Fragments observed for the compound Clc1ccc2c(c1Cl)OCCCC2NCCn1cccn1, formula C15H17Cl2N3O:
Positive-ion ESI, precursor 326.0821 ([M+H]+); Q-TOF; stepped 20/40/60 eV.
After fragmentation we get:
mass;I;Ion
215.003;1.00;C10H9Cl2O+
180.034;0.46;
179.027;0.16;C10H8ClO+
174.972;0.12;C7H5Cl2O+
158.977;0.20;C7H5Cl2+
151.032;0.08;C9H8Cl+
145.065;0.50;C10H9O+
144.057;0.07;
127.055;0.10;
116.062;0.07;
115.055;0.11;
112.087;0.16;C5H10N3+
CCS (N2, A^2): 172.5
